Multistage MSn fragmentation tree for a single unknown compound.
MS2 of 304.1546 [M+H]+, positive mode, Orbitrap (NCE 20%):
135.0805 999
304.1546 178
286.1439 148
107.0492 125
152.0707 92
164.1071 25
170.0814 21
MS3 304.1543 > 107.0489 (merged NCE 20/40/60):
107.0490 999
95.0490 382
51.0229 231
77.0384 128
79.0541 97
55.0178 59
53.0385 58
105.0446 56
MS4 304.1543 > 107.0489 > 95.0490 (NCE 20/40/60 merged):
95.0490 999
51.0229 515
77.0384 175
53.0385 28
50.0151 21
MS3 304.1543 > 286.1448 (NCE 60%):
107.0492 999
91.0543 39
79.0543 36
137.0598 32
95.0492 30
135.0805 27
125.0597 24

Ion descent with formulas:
C17H22NO4+ -(C10H15NO3)-> C7H7O+ -(C)-> C6H7O+
C17H22NO4+ -(H2O)-> C17H20NO3+
formula	C17H21NO4
class	Benzene and substituted derivatives / Phenethylamines
smiles	CC(Cc1ccc(O)cc1)NCC(O)c1cc(O)cc(O)c1
name	fenoterol
